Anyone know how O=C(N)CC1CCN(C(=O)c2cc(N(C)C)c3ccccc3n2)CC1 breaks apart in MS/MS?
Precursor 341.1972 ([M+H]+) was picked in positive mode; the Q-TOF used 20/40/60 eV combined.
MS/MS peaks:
ABUNDANT: 171.093 [C11H11N2+]	341.199 [C19H25N4O2+] | LESS ABUNDANT: 129.058 [C9H7N+]	130.066 [C9H8N+]	155.062 [C10H7N2+]	156.069 [C10H8N2+]	169.077 [C11H9N2+] | LOW ABUNDANCE: 143.072	144.081	154.066 [C11H8N+]	217.099	324.172 [C19H22N3O2+]
CCS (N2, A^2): 182.6
